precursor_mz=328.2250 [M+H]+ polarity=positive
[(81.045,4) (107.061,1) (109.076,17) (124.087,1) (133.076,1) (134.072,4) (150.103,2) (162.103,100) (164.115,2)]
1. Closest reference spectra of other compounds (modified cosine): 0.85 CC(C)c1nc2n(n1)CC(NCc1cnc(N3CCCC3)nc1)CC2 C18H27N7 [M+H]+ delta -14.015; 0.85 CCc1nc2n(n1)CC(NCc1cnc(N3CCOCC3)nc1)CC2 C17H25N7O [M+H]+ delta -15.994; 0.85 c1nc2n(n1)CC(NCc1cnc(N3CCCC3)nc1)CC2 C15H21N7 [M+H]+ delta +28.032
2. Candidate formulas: C17H25N7 (+1.8 ppm), C16H29N3O4 (+5.9 ppm), C21H29NO2 (-6.4 ppm); 18 CHNOPSFCl formulas within 10 ppm
3. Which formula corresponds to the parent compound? C17H25N7
4. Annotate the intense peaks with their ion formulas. 162.103 C9H12N3+; 109.076 C6H9N2+; 81.045 C4H5N2+
5. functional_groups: secondary amine, pyrrolidine, pyrimidine
6. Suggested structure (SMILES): CCc1nc2n(n1)CC(NCc1cnc(N3CCCC3)nc1)CC2
7. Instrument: Bruker timsTOF Pro 2
8. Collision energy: 40 eV
9. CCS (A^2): 177.7
